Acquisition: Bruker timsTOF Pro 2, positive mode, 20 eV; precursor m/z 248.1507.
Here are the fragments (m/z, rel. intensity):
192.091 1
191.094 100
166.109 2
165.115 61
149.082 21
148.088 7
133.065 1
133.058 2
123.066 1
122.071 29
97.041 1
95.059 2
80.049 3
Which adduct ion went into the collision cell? [M+H]+
Neutral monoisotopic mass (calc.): 247.1433
What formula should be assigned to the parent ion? C12H18N5O+
Determine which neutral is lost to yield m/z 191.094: C3H7N
What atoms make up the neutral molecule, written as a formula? C12H17N5O
Rings/DBs: 7
Structure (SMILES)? O=C(NC1CC1)N1CCN(c2ncccn2)CC1
Substance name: N-cyclopropyl-4-(pyrimidin-2-yl)piperazine-1-carboxamide
